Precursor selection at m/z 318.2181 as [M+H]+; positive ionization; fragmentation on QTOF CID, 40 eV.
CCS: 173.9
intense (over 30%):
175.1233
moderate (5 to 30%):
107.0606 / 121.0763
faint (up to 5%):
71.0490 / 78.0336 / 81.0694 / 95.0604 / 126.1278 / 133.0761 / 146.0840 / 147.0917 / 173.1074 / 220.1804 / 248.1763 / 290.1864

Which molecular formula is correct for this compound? C18H27N3O2. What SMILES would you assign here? CCN(CC1CCN(c2ccccn2)CC1)C(=O)C1(O)CCC1. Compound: N-ethyl-1-hydroxy-N-{[1-(pyridin-2-yl)piperidin-4-yl]methyl}cyclobutane-1-carboxamide.
